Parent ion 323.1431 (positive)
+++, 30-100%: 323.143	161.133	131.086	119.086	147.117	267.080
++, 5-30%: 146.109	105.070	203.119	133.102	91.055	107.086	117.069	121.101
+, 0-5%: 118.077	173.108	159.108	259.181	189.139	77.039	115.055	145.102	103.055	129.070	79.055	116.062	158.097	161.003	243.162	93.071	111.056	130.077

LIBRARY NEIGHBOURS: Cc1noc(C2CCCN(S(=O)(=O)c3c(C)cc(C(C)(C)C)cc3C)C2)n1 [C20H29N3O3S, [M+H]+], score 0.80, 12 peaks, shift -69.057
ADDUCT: [M+H]+
NEUTRAL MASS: 322.1351
FORMULA: C16H22N2O3S
PRECURSOR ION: C16H23N2O3S+
FRAGMENTS: 267.080 C12H15N2O3S+; 161.133 C12H17+; 147.117 C11H15+; 146.109 C11H14+; 145.102 C11H13+; 107.086 C8H11+; 105.070 C8H9+; 77.039 C6H5+
SMILES: Cc1conc1NS(=O)(=O)c1c(C)cc(C(C)(C)C)cc1C
NAME: 4-tert-butyl-2,6-dimethyl-N-(4-methyl-1,2-oxazol-3-yl)benzene-1-sulfonamide
INSTRUMENT: Bruker timsTOF Pro 2
COLLISION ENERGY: stepped 20/40/60 eV
CCS: 180.6
